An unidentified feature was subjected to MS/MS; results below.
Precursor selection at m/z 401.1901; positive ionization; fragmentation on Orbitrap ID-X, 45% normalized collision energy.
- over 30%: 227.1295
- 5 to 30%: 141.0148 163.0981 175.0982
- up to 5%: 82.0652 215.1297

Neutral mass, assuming [M+H]+: 401.1901 - 1.0073 = 400.1828 Da.
formula_candidates=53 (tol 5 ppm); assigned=C20H22F2N6O; error=+1.3 ppm; rdbe=12
So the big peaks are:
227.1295 C13H15N4+, loss of C7H8F2N2O
175.0982 C9H11N4+, loss of C11H12F2N2O
163.0981 C8H11N4+, loss of C12H12F2N2O
141.0148 C7H3F2O+, loss of C13H20N6
Each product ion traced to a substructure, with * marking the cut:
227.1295 *CC1(*)CCN(c2ncnc3[nH]cc(CC)c23)C1
163.0981 *N(*)c1ncnc2[nH]cc(CC)c12
141.0148 *C(=O)c1ccc(F)cc1F
What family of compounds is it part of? Benzenoids > Benzene and substituted derivatives > Benzoic acids and derivatives
Pretty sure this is CCc1c[nH]c2ncnc(N3CCC(N)(CNC(=O)c4ccc(F)cc4F)C3)c12 - formula checks out as C20H22F2N6O.
